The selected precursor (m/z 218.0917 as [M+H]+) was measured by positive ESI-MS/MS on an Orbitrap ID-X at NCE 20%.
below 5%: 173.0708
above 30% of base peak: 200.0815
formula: C11H11N3O2
fragments: 200.0815 C11H10N3O+
smiles: Cn1cc(Nc2ccccc2)c(C(=O)O)n1
